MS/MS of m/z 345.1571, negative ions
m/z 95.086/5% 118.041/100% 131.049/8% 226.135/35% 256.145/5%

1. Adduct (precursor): [M+HCOO]-
2. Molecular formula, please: C16H20N4O2
3. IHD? 9
4. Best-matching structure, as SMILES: N#Cc1cc(N2CCC(C3OCCC3C(N)=O)CC2)ccn1
5. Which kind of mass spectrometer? Bruker timsTOF Pro 2
6. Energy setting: 40 eV
7. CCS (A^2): 197.6
